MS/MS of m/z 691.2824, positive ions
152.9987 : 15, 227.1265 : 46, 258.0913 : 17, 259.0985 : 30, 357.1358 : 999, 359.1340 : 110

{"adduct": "[2M+Na]+", "formula": "C16H22N4O2S", "smiles": "CCCCc1c(C)nc2nc(SC3CC(C)OC3=O)nn2c1C", "instrument": "Bruker timsTOF Pro 2", "collision_energy": "60 eV", "ccs": "260.1"}
